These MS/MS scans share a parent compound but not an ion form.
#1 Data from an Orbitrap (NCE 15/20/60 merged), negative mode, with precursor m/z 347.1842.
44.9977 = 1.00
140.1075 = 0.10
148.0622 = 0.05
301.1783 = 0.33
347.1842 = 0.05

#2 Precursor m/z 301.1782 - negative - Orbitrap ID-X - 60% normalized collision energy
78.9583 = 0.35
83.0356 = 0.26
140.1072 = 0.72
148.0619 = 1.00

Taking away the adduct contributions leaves 302.1860 from 347.1842 as [M+HCOO]-, 302.1855 from 301.1782 as [M-H]-.
MolecularFormula:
C15H22N6O
Structure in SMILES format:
CC(C)(C)NC(=O)C1CCN(c2cc(C)nc3ncnn23)C1
